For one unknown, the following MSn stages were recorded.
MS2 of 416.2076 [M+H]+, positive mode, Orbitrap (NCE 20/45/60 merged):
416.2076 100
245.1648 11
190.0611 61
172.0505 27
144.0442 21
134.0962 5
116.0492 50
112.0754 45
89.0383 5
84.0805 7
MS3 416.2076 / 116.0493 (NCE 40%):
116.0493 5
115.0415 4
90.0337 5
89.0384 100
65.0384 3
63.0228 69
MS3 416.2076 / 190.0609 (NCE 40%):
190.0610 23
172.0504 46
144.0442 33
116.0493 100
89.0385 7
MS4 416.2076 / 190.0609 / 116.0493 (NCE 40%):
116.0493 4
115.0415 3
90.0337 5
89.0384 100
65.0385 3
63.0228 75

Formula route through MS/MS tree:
C24H26N5O2+, minus C16H20N4O2 gives C8H6N+
Q: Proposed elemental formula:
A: C24H25N5O2
Q: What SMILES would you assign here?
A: CC1Cc2ccccc2N1C(=O)C1CCN(C(=O)c2cc(-c3ccncc3)n[nH]2)CC1
Q: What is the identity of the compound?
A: 2-METHYL-1-{1-[5-(PYRIDIN-4-YL)-1H-PYRAZOLE-3-CARBONYL]PIPERIDINE-4-CARBONYL}-2,3-DIHYDRO-1H-INDOLE
